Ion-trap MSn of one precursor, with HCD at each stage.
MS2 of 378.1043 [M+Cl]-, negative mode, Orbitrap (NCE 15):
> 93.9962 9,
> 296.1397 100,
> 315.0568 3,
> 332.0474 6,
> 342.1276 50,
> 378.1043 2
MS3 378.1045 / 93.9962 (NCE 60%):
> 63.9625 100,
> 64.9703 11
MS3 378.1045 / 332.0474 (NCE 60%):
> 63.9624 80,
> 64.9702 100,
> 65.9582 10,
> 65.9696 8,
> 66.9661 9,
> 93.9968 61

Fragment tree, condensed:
C18H21ClN3O2S-, minus ClH11 gives C18H10N3O2S-
{"formula": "C18H21N3O2S", "smiles": "Cc1cccc2cc(C(=O)N3CSCC3C(=O)NCC3CC3)[nH]c12"}
